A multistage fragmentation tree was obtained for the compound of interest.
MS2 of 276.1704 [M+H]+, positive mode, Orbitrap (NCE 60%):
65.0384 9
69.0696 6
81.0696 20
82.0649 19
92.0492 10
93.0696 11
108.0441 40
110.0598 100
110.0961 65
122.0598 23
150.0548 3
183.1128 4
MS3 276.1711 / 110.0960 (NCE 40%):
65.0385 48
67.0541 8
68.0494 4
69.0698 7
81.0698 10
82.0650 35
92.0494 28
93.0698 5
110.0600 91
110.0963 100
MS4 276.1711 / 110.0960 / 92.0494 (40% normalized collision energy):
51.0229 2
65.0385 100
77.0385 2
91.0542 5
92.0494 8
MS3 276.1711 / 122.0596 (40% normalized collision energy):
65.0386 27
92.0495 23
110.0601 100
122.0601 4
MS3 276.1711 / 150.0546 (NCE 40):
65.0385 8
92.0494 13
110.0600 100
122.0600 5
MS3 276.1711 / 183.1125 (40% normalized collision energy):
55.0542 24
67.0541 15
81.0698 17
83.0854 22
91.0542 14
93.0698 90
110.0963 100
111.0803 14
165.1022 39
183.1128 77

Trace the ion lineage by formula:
C15H22N3O2+, minus C8H10N2O2 gives C7H12N+, minus CH6 gives C6H6N+
C15H22N3O2+, minus C8H14N2O gives C7H8NO+
C15H22N3O2+, minus C7H14N2 gives C8H8NO2+
C15H22N3O2+, minus C6H7N gives C9H15N2O2+
Based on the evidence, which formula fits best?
C15H21N3O2
Give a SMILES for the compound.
O=C(COCc1ccccn1)NC12CCCC1NCC2
